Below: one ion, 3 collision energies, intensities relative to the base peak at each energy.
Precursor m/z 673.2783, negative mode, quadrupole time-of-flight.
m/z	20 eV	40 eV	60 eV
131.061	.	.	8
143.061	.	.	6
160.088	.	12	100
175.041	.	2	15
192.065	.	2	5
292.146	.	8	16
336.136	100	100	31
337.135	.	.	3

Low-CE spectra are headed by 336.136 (C19H18N3O3-); high-CE spectra are headed by 160.088 (C9H10N3-).
{"adduct": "[2M-H]-", "fragments": "336.136 C19H18N3O3-, 292.146 C18H18N3O-, 175.041 C10H7O3-, 160.088 C9H10N3-", "formula": "C19H19N3O3", "smiles": "O=C(CCc1ccc(C(=O)O)cc1)NCCc1nc2ccccc2[nH]1"}
